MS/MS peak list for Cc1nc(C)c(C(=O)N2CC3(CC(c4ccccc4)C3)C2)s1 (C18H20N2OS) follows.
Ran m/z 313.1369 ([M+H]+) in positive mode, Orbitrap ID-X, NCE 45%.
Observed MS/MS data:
[70.9949; 14 / 73.0105; 9 / 112.0214; 14 / 114.0370; 24 / 140.0163; 100 / 169.0429; 79 / 209.0744; 57 / 313.1371; 28]
